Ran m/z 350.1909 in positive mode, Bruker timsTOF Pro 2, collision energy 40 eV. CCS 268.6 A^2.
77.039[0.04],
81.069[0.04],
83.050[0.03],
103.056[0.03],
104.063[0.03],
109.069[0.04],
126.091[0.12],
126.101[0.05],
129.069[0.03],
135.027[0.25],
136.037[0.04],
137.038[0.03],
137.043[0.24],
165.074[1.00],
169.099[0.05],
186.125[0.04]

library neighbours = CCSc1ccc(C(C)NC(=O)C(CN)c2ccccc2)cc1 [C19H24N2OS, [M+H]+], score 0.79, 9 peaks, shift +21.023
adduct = [M+H]+
formula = C18H27N3O2S
precursor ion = C18H28N3O2S+
fragments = 186.125 C8H16N3O2+; 165.074 C10H13S+; 137.043 C8H9S+; 135.027 C8H7S+; 126.091 C7H12NO+; 103.056 C8H7+; 81.069 C6H9+; 77.039 C6H5+
rdbe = 7
name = 4-(carbamoylmethyl)-N-{1-[4-(ethylsulfanyl)phenyl]ethyl}piperidine-1-carboxamide
smiles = CCSc1ccc(C(C)NC(=O)N2CCC(CC(N)=O)CC2)cc1
